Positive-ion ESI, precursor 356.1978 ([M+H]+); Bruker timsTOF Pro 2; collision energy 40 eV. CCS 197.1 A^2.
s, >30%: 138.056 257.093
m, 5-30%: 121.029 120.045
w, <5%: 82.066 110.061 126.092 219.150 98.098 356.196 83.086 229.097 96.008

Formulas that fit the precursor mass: C12H27ClFN7O2 (+1.8 ppm), C20H25N3O3 (+2.6 ppm), C12H29N5O5S (+4.5 ppm), C15H23F2N7O (-7.6 ppm), C13H30FN5OS2 (+8.3 ppm); 42 CHNOPSFCl formulas within 10 ppm. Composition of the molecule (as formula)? C20H25N3O3. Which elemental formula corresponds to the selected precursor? C20H26N3O3+. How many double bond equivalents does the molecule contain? 10. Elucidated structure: CC(C)c1ocnc1C(=O)Nc1ccc(C(=O)N2CCCCC2C)cc1.
